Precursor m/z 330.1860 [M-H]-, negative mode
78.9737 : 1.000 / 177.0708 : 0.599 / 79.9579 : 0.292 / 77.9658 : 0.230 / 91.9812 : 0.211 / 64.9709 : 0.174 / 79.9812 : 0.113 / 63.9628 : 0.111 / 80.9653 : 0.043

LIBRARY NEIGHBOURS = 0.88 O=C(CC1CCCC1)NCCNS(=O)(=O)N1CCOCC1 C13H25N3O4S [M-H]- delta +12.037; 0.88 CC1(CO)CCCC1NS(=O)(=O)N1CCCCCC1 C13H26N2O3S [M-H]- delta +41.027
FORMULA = C15H29N3O3S
FRAGMENTS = 91.9812 CH2NO2S-; 79.9579 O3S-; 78.9737 HNO2S-; 77.9658 NO2S-; 64.9709 HO2S-
SMILES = N1(S(=O)(=O)NCCNC(=O)CC2CCCC2)CCCC(C)C1
NAME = 2-cyclopentyl-N-(2-{[(3-methylpiperidin-1-yl)sulfonyl]amino}ethyl)acetamide
INSTRUMENT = Bruker timsTOF Pro 2
COLLISION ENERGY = 60 eV
CCS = 184.1
